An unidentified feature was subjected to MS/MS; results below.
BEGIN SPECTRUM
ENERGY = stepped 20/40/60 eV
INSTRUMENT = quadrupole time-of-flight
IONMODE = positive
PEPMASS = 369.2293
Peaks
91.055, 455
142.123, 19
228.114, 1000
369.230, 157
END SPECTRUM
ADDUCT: [M+H]+
NEUTRAL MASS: 368.2212
PRECURSOR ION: C21H29N4O2+
FRAGMENTS: 228.114 C13H14N3O+; 91.055 C7H7+
FORMULA: C21H28N4O2
SMILES: c1ccccc1Cn1ccnc1CCNC(=O)N1CCC2(CCCOC2)C1
